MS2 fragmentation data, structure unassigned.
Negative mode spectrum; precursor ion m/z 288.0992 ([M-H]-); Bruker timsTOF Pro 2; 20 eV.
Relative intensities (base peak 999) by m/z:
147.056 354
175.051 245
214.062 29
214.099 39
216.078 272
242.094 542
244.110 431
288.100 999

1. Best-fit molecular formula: C14H15N3O4
2. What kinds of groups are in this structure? carboxylic acid, amide, benzene ring, pyrrolidine, imidazole
3. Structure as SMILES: Cn1c(=O)[nH]c2ccc(C(=O)N3CCCC3C(=O)O)cc21
4. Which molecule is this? (2S)-1-(3-methyl-2-oxo-2,3-dihydro-1H-1,3-benzodiazole-5-carbonyl)pyrrolidine-2-carboxylic acid
